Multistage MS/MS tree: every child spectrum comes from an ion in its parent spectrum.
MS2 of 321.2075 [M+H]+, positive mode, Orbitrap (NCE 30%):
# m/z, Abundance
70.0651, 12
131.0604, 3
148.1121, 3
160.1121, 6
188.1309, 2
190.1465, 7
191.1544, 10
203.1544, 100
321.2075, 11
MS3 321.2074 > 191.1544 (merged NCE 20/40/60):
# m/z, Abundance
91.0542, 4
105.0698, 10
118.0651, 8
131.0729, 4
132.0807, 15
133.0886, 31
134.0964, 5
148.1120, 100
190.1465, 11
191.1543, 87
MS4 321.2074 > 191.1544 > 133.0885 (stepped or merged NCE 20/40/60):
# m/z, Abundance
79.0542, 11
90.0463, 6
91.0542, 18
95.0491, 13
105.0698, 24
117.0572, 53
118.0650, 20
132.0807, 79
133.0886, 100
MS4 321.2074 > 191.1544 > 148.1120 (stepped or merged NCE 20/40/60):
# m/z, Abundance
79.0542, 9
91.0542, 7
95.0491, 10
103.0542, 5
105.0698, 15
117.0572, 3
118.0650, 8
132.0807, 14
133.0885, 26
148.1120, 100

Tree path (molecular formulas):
C20H25N4+ -(C8H6N2)-> C12H19N2+ -(C3H8N)-> C9H11N+
C20H25N4+ -(C8H6N2)-> C12H19N2+ -(C2H5N)-> C10H14N+
Which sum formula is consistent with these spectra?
C20H24N4
Proposed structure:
Cc1ccc(N2CCN(Cc3nc4ccccc4[nH]3)CC2)cc1C
